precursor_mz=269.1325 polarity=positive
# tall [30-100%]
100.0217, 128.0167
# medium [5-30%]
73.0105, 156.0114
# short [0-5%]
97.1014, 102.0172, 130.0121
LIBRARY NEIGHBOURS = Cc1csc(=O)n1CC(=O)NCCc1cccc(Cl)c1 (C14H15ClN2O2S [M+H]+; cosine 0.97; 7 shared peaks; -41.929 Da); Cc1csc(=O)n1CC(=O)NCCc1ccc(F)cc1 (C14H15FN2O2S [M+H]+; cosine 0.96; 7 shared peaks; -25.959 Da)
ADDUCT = [M+H]+
FORMULA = C13H20N2O2S
SMILES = Cc1csc(=O)n1CC(=O)NC1CCCCCC1
INSTRUMENT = Bruker timsTOF Pro 2
COLLISION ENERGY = 40 eV
CCS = 164.1
